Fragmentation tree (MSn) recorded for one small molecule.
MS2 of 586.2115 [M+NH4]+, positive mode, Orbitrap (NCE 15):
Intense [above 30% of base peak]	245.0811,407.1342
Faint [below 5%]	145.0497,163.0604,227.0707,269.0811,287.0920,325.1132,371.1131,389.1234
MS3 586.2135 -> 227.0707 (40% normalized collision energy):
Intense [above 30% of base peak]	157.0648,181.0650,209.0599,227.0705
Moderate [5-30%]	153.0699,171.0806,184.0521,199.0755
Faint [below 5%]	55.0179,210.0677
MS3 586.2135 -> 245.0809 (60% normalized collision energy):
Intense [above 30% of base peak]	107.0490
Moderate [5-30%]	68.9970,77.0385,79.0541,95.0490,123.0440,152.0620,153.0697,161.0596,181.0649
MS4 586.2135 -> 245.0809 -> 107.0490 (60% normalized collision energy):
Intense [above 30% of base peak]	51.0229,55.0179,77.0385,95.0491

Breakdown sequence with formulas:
C26H36NO14+ -(C12H25NO11)-> C14H11O3+
C26H36NO14+ -(C12H23NO10)-> C14H13O4+ -(C7H6O3)-> C7H7O+
1. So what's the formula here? C26H32O14
2. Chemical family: Stilbenes / Stilbene glycosides
3. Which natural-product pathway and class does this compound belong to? Shikimates and Phenylpropanoids > Stilbenoids
4. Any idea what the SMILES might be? OCC1OC(Oc2cc(O)cc(C=Cc3ccc(OC4OC(CO)C(O)C(O)C4O)cc3O)c2)C(O)C(O)C1O
5. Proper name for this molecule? Mulberroside A
